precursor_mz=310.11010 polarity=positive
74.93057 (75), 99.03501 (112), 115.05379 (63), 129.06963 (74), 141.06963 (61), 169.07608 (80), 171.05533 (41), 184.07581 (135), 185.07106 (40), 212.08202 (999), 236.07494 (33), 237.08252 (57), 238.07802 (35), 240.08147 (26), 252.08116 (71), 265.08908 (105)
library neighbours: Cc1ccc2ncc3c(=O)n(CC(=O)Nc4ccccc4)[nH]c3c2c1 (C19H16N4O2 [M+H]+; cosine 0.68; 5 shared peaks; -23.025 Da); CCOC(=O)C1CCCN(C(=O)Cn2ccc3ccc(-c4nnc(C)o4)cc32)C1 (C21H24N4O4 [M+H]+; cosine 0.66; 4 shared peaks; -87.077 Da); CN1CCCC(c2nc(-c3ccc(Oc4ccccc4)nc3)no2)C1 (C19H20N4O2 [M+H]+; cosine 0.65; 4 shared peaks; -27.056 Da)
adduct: [M+H]+
formula: C16H12FN5O
fragments: 265.08908 C15H10FN4+; 212.08202 C12H10N3O+; 171.05533 C10H7N2O+; 169.07608 C11H9N2+; 99.03501 C4H4FN2+
neutral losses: CH3NO (formamide (or NH3 + CO)) to 265.08908
smiles: CC1(c2ncncc2F)NC(=O)c2cc(-c3cn[nH]c3)ccc21
instrument: Orbitrap ID-X
collision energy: NCE 60
